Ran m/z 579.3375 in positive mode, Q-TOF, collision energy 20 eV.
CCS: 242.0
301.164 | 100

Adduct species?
[2M+Na]+
From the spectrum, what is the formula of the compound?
C14H22N4O2
Formula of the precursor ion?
C28H44N8NaO4+
Product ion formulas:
301.164 C14H22N4NaO2+
